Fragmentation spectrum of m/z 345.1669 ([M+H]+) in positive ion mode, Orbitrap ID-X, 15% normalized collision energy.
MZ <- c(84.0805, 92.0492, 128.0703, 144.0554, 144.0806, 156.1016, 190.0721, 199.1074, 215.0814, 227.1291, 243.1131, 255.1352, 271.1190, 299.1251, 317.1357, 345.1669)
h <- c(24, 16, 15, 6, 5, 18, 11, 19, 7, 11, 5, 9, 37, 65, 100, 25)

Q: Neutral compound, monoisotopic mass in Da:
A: 344.1597
Q: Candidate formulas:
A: C16H20N6O3 (-0.2 ppm), C24H24S (-0.7 ppm), C12H24F3N4O2P (+2.1 ppm), C15H30ClFO3S (+2.3 ppm), C11H29ClN6S2 (+3.7 ppm); 31 CHNOPSFCl formulas within 5 ppm
Q: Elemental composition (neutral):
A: C16H20N6O3
Q: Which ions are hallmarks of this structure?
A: 84.0805 = tetrahydropyridinium (piperidine type)
Q: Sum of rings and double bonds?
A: 10
Q: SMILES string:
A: CCOC(=O)N1CCC(NC(=O)c2nnn(-c3ccccc3)n2)CC1
